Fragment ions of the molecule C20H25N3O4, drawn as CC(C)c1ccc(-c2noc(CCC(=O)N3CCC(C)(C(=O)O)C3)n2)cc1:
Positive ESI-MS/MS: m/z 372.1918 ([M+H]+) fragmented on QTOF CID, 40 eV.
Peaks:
212.092|999
184.097|389 C9H14NO3+
128.071|203 C6H10NO2+
84.081|154 C5H10N+
166.087|116 C9H12NO2+
130.087|84 C6H12NO2+
112.076|56 C6H10NO+
173.072|54 C10H9N2O+
156.066|45 C7H10NO3+
138.092|39 C8H12NO+
112.040|37 C5H6NO2+
100.040|26 C4H6NO2+
84.045|23 C4H6NO+
156.102|20 C8H14NO2+
